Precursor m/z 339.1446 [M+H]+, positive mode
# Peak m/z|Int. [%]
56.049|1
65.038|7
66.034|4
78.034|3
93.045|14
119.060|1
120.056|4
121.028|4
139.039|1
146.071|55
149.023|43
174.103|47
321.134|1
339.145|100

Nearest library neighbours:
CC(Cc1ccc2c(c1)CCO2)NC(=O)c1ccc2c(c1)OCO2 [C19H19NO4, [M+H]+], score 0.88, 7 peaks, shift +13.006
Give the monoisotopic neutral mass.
338.1379
Possible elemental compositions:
C18H18N4O3 (-1.7 ppm), C17H26Cl2F2 (-1.9 ppm), C13H27ClN4S2 (+2.2 ppm); 29 CHNOPSFCl formulas within 5 ppm
Which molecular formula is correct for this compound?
C18H18N4O3
Going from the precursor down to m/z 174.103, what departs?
C8H7NO3
Predicted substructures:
amide; benzene ring; pyridine; imidazole
Which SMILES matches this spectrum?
CCn1c(CCNC(=O)c2ccc3c(c2)OCO3)nc2cccnc21
Name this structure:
N-(2-{3-ETHYL-3H-IMIDAZO[4,5-B]PYRIDIN-2-YL}ETHYL)-2H-1,3-BENZODIOXOLE-5-CARBOXAMIDE
Which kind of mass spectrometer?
Orbitrap ID-X, MSn scans merged into one pseudo-MS2
Collision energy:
stepped or merged NCE 15/20/30/40/60
